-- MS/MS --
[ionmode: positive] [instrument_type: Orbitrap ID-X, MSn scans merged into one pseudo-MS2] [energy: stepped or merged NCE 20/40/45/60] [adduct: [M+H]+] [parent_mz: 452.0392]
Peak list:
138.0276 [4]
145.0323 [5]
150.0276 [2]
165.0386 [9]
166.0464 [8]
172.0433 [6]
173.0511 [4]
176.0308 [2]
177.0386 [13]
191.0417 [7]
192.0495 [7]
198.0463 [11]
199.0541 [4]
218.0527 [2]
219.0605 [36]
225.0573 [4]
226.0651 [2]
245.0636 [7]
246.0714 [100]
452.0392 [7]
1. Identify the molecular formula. C18H12ClF2N5O3S
2. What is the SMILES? COc1ncc(Cl)cc1S(=O)(=O)Nc1ccc(F)c(C#Cc2cnc(N)nc2)c1F
3. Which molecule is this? GCN2iB
